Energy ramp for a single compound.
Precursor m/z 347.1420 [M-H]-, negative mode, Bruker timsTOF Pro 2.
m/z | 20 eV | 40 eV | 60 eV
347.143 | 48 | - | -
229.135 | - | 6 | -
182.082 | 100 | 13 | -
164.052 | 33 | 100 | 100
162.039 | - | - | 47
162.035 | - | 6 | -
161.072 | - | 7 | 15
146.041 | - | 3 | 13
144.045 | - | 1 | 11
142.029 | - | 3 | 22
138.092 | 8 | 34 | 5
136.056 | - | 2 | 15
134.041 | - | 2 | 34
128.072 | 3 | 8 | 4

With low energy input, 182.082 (C9H12NO3-) is the prominent product ion; with high energy input, 164.052 (C9H7FNO-) is.
FRAGMENTS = 182.082 C9H12NO3-; 164.052 C9H7FNO-; 161.072 C9H9N2O-; 146.041 C9H5FN-; 144.045 C9H6NO-; 142.029 C9H4NO-; 138.092 C8H12NO-; 136.056 C8H7FN-
FORMULA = C18H21FN2O4
SMILES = O=C(O)C1CCCN(C(=O)CCN2C(=O)CCc3cc(F)ccc32)C1
